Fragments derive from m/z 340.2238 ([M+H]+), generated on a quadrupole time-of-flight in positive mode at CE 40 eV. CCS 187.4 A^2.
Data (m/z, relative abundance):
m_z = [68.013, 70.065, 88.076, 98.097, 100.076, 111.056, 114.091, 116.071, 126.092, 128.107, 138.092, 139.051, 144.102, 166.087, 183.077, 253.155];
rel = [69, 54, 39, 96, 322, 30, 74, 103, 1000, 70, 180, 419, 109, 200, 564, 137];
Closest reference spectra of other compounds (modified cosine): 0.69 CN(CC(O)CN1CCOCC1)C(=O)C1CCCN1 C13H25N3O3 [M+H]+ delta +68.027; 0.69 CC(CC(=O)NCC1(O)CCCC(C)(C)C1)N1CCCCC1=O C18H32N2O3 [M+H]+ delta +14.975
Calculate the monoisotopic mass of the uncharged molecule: 339.2158
What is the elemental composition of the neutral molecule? C17H29N3O4
Give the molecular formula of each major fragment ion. 253.155 C13H21N2O3+, 183.077 C8H11N2O3+, 166.087 C9H12NO2+, 144.102 C7H14NO2+, 139.051 C6H7N2O2+, 138.092 C8H12NO+, 126.092 C7H12NO+, 100.076 C5H10NO+
Structure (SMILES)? CCC(CC)c1cc(C(=O)N(C)CC(O)CN2CCOCC2)on1
